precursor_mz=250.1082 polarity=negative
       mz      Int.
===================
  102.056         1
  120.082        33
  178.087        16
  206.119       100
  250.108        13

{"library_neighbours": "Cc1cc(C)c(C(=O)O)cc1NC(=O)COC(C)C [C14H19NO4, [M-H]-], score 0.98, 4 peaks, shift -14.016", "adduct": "[M-H]-", "formula": "C13H17NO4", "fragments": "206.119 C12H16NO2-; 178.087 C10H12NO2-; 120.082 C8H10N-", "smiles": "CCOCC(=O)Nc1cc(C(=O)O)c(C)cc1C", "instrument": "Bruker timsTOF Pro 2", "collision_energy": "20 eV", "ccs": "163.8"}
